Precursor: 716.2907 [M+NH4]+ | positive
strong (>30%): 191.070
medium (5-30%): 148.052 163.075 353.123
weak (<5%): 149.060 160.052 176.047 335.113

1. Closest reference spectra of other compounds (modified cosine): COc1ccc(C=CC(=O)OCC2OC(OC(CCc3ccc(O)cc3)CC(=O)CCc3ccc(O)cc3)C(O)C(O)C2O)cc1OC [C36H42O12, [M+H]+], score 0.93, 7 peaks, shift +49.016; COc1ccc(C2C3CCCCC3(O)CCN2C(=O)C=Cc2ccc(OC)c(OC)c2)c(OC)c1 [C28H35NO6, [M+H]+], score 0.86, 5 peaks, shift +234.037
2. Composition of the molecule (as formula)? C36H42O14
3. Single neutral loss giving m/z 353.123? C19H25NO6
4. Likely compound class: Phenylpropanoids and polyketides > Diarylheptanoids > Linear diarylheptanoids
5. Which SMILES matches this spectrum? COc1ccc(C=CC(=O)OCC2OC(OC(CCc3ccc(O)c(O)c3)CC(=O)CCc3ccc(O)c(O)c3)C(O)C(O)C2O)cc1OC
6. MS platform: Orbitrap ID-X
7. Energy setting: merged NCE 20/30/60
